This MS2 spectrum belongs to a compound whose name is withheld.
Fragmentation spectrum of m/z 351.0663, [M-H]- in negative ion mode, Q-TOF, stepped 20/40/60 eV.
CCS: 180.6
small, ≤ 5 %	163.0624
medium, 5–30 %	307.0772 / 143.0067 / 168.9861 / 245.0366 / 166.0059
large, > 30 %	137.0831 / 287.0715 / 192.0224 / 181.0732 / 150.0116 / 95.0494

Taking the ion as [M-H]-, the neutral mass is 351.0663 + 1.0073 = 352.0736 Da.
Accurate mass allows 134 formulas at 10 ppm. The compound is C15H14ClFN4O3 (-0.8 ppm, 10 rings plus double bonds).
How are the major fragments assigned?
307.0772 C14H13ClFN4O-, loss of carbon dioxide (CO2)
192.0224 C10H7ClNO-, loss of C5H6FN3O2
181.0732 C7H9N4O2-, loss of C8H4ClFO
168.9861 C8H3ClFO-, loss of C7H10N4O2
150.0116 C8H5ClN-, loss of C7H8FN3O3
143.0067 C7H5ClF-, loss of C8H8N4O3
137.0831 C6H9N4-, loss of C9H4ClFO3
Give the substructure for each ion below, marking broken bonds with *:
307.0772 *C1Cn2c(C)nnc2CN1C(=O)Cc1c(F)cccc1Cl
181.0732 *N1Cc2nnc(C)n2CC1C(=O)O
168.9861 *C(=O)Cc1c(F)cccc1Cl
143.0067 *Cc1c(F)cccc1Cl
Result: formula C15H14ClFN4O3, SMILES Cc1nnc2n1CC(C(=O)O)N(C(=O)Cc1c(F)cccc1Cl)C2
